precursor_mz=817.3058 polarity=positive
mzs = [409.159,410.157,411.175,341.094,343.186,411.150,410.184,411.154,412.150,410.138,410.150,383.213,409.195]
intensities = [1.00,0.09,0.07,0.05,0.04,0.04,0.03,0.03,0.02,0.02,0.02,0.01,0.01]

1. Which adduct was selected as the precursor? [2M+H]+
2. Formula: C23H24N2O3S
3. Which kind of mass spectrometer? Bruker timsTOF Pro 2
4. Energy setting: 20/40/60 eV combined
